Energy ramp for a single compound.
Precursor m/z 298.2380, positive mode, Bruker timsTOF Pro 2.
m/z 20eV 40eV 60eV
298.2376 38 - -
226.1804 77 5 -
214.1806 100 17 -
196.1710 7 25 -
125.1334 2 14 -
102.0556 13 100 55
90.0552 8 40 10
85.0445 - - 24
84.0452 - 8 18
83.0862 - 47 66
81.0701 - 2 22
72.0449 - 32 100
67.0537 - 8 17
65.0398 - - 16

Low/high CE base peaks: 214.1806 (C12H24NO2+) / 72.0449 (C3H6NO+).
Precursor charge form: [M+H]+. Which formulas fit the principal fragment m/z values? 226.1804 C13H24NO2+, 214.1806 C12H24NO2+, 196.1710 C12H22NO+, 125.1334 C9H17+, 102.0556 C4H8NO2+, 90.0552 C3H8NO2+, 84.0452 C4H6NO+, 83.0862 C6H11+. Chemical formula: C17H31NO3. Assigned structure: CC1CCCC(C(C)NC(=O)CCOC2CCOCC2)C1.
